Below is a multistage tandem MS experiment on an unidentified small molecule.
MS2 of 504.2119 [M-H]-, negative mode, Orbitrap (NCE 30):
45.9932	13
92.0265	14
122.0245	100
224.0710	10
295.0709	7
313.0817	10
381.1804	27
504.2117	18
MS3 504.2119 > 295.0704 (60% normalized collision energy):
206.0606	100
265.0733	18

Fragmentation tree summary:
C28H30N3O6- -(C12H19NO2)-> C16H11N2O4-
What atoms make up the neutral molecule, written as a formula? C28H31N3O6. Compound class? Piperidines / Benzylpiperidines. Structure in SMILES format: COC(=O)C1=C(C)NC(C)=C(C(=O)OC2CCCN(Cc3ccccc3)C2)C1c1cccc([N+](=O)[O-])c1. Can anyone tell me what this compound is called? Benidipine.
